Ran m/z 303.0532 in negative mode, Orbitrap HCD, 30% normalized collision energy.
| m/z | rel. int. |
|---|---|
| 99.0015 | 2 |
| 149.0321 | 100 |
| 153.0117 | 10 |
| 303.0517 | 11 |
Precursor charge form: [M-H]-. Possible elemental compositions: C11H11F3N4OS (-0.3 ppm), C10H14Cl2N6O (-0.5 ppm), C8H18ClFN4OS2 (+3.3 ppm), C10H15F3O5S (+4.1 ppm); 34 CHNOPSFCl formulas within 5 ppm. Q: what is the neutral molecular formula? C11H11F3N4OS. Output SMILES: Cc1cc(C(F)(F)F)nn1CCC(=O)Nc1nccs1. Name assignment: 3-[5-methyl-3-(trifluoromethyl)-1H-pyrazol-1-yl]-N-(1,3-thiazol-2-yl)propanamide.
